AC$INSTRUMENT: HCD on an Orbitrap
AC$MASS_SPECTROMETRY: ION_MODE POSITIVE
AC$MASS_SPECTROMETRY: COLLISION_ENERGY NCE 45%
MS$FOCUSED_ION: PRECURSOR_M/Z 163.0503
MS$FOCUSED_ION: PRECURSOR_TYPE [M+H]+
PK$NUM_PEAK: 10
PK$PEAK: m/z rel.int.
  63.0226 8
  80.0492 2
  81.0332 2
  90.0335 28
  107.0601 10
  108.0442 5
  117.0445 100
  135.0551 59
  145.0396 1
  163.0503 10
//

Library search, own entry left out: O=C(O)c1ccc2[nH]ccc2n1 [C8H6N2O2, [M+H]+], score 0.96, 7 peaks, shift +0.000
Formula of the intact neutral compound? C8H6N2O2
Which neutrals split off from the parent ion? CO (carbon monoxide) to 135.0551; CH2O2 (formic acid (or H2O + CO)) to 117.0445
Propose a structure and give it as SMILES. O=C(O)c1cc2cccn2cn1
